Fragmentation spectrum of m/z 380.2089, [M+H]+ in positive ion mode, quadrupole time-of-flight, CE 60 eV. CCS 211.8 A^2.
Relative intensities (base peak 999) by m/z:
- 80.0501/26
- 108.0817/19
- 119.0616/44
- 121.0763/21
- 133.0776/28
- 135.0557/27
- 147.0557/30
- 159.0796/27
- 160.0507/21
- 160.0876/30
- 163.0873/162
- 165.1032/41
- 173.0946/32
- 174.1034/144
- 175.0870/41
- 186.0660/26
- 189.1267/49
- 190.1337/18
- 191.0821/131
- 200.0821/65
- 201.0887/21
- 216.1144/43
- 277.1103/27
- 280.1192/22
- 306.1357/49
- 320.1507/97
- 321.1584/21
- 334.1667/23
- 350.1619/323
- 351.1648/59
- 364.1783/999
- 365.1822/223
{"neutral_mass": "379.2008", "precursor_ion": "C21H26N5O2+", "fragments": "364.1783 C20H22N5O2+; 350.1619 C19H20N5O2+; 320.1507 C18H18N5O+; 306.1357 C17H16N5O+; 200.0821 C11H10N3O+; 191.0821 C10H11N2O2+; 174.1034 C10H12N3+; 163.0873 C9H11N2O+", "formula": "C21H25N5O2", "rdbe": "12", "groups": "amide, benzene ring, pyridine, morpholine, imidazole", "name": "N-(2-tert-butyl-1H-1,3-benzodiazol-5-yl)-5-(morpholin-4-yl)pyridine-3-carboxamide", "smiles": "CC(C)(C)c1nc2cc(NC(=O)c3cncc(N4CCOCC4)c3)ccc2[nH]1"}
